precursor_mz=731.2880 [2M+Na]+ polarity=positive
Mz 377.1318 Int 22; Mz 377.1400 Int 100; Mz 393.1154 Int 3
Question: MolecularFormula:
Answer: C19H19FN4O2
Question: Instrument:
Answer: Bruker timsTOF Pro 2
Question: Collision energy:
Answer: 20 eV
Question: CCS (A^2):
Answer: 250.1
